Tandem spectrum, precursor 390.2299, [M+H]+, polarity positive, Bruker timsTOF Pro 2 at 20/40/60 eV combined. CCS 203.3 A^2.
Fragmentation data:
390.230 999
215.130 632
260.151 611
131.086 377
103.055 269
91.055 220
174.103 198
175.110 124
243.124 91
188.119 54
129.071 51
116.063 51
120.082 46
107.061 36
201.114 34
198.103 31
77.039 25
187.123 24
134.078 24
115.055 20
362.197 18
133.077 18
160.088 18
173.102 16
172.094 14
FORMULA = C23H27N5O
SMILES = Cc1cc(C)nc(-n2nc(C)c(CC(=O)NC3(c4ccccc4)CCC3)c2C)n1
